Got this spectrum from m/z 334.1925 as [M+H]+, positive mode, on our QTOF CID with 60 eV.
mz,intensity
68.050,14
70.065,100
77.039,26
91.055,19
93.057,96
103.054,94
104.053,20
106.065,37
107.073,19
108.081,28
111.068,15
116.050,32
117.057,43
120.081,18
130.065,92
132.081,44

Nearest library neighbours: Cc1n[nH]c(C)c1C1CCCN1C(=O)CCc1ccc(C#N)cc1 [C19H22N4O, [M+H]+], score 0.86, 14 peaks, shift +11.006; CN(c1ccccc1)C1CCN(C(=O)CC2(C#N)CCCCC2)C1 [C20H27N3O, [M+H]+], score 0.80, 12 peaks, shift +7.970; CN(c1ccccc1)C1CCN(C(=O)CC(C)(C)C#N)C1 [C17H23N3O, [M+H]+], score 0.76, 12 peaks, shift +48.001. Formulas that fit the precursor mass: C9H26F2N7O2P (-0.4 ppm), C15H28ClF4N (+1.8 ppm), C11H24FN9S (-2.2 ppm), C21H23N3O (+3.3 ppm); 25 CHNOPSFCl formulas within 10 ppm. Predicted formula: C21H23N3O. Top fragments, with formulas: 132.081 C9H10N+, 130.065 C9H8N+, 117.057 C8H7N+, 116.050 C8H6N+, 106.065 C7H8N+, 103.054 C8H7+, 93.057 C6H7N+, 70.065 C4H8N+. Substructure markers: 91.055 = benzyl/tropylium; 77.039 = phenyl; 70.065 = pyrrolinium (proline/pyrrolidine immonium). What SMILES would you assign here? CN(c1ccccc1)C1CCN(C(=O)CCc2ccc(C#N)cc2)C1.
